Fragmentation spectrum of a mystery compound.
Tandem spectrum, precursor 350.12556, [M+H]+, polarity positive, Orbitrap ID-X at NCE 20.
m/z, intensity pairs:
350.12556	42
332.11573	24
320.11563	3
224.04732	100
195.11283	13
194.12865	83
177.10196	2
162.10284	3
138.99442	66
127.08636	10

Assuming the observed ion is [M+H]+, M is 350.12556 - 1.0073 = 349.1183 Da.
Tolerance 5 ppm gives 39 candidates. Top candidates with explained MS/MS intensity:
C16H20N3O4P -2.5 ppm, 99%
C17H20ClN3O3 -3.0 ppm, 99%
C12H17F2N5O5 -4.3 ppm, 99%
Tie-break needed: C17H20ClN3O3 = C16H20N3O4P on fragment coverage. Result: C17H20ClN3O3 (-3.0 ppm, RDBE 9).
Formulas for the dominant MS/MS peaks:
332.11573 C17H19ClN3O2+, loss of water (H2O)
320.11563 C16H19ClN3O2+, loss of formaldehyde (CH2O)
224.04732 C11H11ClNO2+, loss of C6H10N2O
195.11283 C10H15N2O2+, loss of C7H6ClNO
194.12865 C10H16N3O+, loss of C7H5ClO2
138.99442 C7H4ClO+, loss of C10H17N3O2
127.08636 C6H11N2O+, loss of C11H10ClNO2
Fragments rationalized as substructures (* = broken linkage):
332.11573 *CCC(NC(=O)c1ccc(Cl)cc1)C(*)c1cnn(CCOC)c1
320.11563 *CCn1cc(C2OCCC2NC(=O)c2ccc(Cl)cc2)cn1
224.04732 *C1OCCC1NC(=O)c1ccc(Cl)cc1
195.11283 *C1CCOC1c1cnn(CCOC)c1
Formula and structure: C17H20ClN3O3; COCCn1cc(C2OCCC2NC(=O)c2ccc(Cl)cc2)cn1
